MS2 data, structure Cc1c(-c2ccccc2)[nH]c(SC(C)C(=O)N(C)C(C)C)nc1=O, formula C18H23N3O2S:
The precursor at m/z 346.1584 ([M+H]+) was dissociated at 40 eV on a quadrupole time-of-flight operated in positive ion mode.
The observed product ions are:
high (above 30% of base peak): 117.071; 186.092; 245.075
mid (5-30%): 72.081; 100.113; 143.086; 202.032; 273.069
Ion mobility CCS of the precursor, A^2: 182.3
